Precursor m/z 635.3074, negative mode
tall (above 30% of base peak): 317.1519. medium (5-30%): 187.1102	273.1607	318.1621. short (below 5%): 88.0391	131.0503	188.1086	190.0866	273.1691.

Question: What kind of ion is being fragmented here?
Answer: [2M-H]-
Question: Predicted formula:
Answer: C17H22N2O4
Question: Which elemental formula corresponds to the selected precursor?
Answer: C34H43N4O8-
Question: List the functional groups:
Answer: carboxylic acid, amide, tertiary amine, benzene ring, morpholine
Question: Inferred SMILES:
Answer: CN(CC(=O)O)CC1CN(C(=O)C2Cc3ccccc32)CCO1
Question: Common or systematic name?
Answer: 2-{[(4-{bicyclo[4.2.0]octa-1,3,5-triene-7-carbonyl}morpholin-2-yl)methyl](methyl)amino}acetic acid
Question: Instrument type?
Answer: Bruker timsTOF Pro 2
Question: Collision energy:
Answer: 40 eV
Question: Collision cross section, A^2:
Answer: 242.4
